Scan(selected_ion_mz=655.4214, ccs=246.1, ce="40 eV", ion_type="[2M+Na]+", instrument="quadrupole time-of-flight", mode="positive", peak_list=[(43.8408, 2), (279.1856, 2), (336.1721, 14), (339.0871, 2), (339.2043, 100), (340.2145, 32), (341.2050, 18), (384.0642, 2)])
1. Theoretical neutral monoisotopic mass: 316.2151
2. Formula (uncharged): C19H28N2O2
3. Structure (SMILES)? C1(CN(C)C(=O)NCCC2Cc3ccccc3C2)CCOCC1
